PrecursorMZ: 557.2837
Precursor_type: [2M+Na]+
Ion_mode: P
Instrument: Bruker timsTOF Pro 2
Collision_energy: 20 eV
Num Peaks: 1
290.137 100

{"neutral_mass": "267.1471", "formula": "C14H21NO4", "fragments": "290.137 C14H21NNaO4+"}
